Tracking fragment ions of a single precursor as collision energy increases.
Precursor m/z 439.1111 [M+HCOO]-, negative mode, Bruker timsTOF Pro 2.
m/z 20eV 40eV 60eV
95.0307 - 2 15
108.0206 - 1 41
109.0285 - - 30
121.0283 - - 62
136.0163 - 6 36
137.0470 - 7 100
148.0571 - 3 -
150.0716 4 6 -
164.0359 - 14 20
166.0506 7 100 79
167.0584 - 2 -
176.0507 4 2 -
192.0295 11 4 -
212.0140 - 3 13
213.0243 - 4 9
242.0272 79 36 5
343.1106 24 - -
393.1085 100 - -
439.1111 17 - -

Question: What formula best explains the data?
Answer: C19H17F3N2O4
Question: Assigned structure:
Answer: c12cc(CNC(=O)NC3CC3c3cccc(F)c3)c(OC(F)F)cc1OCO2
Question: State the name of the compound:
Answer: 1-{[6-(difluoromethoxy)-1,3-dioxaindan-5-yl]methyl}-3-[(1R,2S)-2-(3-fluorophenyl)cyclopropyl]urea
